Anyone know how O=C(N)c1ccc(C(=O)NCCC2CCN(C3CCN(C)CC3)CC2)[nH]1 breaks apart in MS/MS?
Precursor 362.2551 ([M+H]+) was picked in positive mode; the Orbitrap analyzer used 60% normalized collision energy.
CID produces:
     Ion m/z    abundance   assignment
     98.0960          100      C6H12N+
     96.0803            4      C6H10N+
     83.0725            2       C5H9N+
     70.0647           37       C4H8N+
     69.0695            3        C5H9+
     55.0540           35        C4H7+
     44.0493            6       C2H6N+
     42.0337            3       C2H4N+
